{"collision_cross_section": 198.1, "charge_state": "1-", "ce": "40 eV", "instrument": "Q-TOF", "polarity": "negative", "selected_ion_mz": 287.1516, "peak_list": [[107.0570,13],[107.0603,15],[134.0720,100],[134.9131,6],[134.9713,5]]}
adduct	[M-H]-
neutral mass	288.1586
candidate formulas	C15H20N4O2 (+0.9 ppm), C8H20N10S (-1.5 ppm), C10H20F4N4O (+5.4 ppm); 15 CHNOPSFCl formulas within 10 ppm
formula	C15H20N4O2
smiles	O=C(CCCNC(=O)C1CC1)Nc1cnc(C2CC2)nc1
name	4-(cyclopropylformamido)-N-(2-cyclopropylpyrimidin-5-yl)butanamide
